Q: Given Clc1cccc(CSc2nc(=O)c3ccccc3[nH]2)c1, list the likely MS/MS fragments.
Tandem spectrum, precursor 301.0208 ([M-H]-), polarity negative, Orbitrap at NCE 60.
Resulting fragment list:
Large, above 30% of base peak: 41.998; 116.037; 176.004; 267.032. Medium, 5-30%: 57.975; 145.040; 148.009. Small, below 5%: 231.055.
